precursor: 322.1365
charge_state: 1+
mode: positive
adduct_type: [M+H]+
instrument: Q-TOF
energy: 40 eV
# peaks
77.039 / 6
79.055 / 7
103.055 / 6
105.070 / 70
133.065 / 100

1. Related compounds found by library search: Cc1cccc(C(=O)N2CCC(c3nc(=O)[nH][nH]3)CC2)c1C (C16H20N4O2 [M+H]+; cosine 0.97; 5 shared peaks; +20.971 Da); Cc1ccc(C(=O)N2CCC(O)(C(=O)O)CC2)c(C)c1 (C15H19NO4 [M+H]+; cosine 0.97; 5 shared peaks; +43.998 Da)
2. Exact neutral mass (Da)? 321.1289
3. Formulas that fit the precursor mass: C16H17F2N3O2 (+1.1 ppm), C11H17F6N3O (+5.1 ppm), C22H15N3 (+8.2 ppm); 42 CHNOPSFCl formulas within 10 ppm
4. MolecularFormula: C16H17F2N3O2
5. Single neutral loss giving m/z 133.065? C7H9F2N3O
6. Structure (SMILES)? N(C(=O)c1cc(C)cc(C)c1)C1(c2noc(C(F)F)n2)CCC1
7. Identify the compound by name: N-{1-[5-(difluoromethyl)-1,2,4-oxadiazol-3-yl]cyclobutyl}-3,5-dimethylbenzamide
